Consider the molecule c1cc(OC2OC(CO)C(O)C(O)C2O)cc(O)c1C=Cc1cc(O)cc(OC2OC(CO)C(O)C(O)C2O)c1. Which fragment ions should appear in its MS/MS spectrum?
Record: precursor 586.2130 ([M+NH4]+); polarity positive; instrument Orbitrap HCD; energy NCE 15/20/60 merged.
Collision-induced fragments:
85.0281  8 C4H5O2+
107.0490  26 C7H7O+
135.0439  37 C8H7O2+
145.0491  7 C6H9O4+
157.0651  5
161.0597  24 C10H9O2+
181.0650  12 C13H9O+
199.0757  16 C13H11O2+
209.0596  4 C14H9O2+
227.0705  15 C14H11O3+
245.0810  100 C14H13O4+
407.1346  17 C20H23O9+
